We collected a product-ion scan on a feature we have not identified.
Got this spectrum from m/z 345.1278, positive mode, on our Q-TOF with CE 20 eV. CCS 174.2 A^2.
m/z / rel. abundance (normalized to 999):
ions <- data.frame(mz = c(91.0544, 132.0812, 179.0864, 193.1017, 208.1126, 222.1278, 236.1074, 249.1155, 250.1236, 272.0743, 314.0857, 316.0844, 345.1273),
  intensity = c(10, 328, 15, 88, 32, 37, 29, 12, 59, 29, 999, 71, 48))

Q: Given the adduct [M+H]+, what is the neutral mass? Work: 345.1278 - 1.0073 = 344.1205 Da.
Formula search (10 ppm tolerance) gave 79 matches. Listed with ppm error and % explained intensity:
C18H18ClFN4 +0.4 ppm, 94%
C16H14F2N6O +2.3 ppm, 96%
C18H20N2O3S +3.1 ppm, 100%
Formula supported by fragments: C18H20N2O3S, +3.1 ppm, RDBE 10.
Which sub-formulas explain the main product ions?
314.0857 C17H16NO3S+, loss of methylamine (CH5N)
250.1236 C17H16NO+, loss of CH5NO2S
222.1278 C16H16N+, loss of C2H5NO3S
208.1126 C15H14N+, loss of C3H7NO3S
193.1017 C15H13+, loss of C3H8N2O3S
132.0812 C9H10N+, loss of C9H11NO3S
Fragmentation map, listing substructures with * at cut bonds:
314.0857 *S(=O)(=O)CC(=O)N1Cc2ccccc2C(c2ccccc2)C1
250.1236 *CC(=O)N1Cc2ccccc2C(c2ccccc2)C1
208.1126 *N1Cc2ccccc2C(c2ccccc2)C1
193.1017 *Cc1ccccc1C(C*)c1ccccc1
Taken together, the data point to N-methyl-2-oxo-2-(4-phenyl-1,2,3,4-tetrahydroisoquinolin-2-yl)ethane-1-sulfonamide (C18H20N2O3S; CNS(=O)(=O)CC(=O)N1Cc2ccccc2C(c2ccccc2)C1).
